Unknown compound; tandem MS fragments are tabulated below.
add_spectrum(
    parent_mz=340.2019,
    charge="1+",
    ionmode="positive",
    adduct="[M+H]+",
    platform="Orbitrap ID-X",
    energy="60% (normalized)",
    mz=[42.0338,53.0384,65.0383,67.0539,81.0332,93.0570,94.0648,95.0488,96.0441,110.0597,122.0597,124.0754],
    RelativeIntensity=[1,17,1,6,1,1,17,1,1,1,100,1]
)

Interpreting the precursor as [M+H]+ gives M = 340.2019 - 1.0073, i.e. 339.1946 Da.
Within 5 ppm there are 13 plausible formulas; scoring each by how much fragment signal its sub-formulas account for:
C20H25N3O2 -0.2 ppm, 100%
C10H23F2N9O2 +1.0 ppm, 33%
C17H26FN3O3 -3.5 ppm, 100%
C15H25F4N3O +3.7 ppm, 33%
C13H22FN9O +4.4 ppm, 100%
Result: C20H25N3O2 (-0.2 ppm, RDBE 10). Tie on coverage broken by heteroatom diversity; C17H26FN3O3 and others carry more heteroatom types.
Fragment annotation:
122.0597 C7H8NO+, loss of C13H18N2O
94.0648 C6H8N+, loss of C14H18N2O2
67.0539 C5H7+, loss of C15H19N3O2
53.0384 C4H5+, loss of C16H21N3O2
Putative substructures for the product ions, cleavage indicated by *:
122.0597 *Cc1ccc(OC)nc1
94.0648 *Cc1ccc(*)nc1
Thus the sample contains 1-{4-[(6-METHOXYPYRIDIN-3-YL)METHYL]PIPERAZIN-1-YL}-3-PHENYLPROPAN-1-ONE (C20H25N3O2), drawn as COc1ccc(CN2CCN(C(=O)CCc3ccccc3)CC2)cn1.
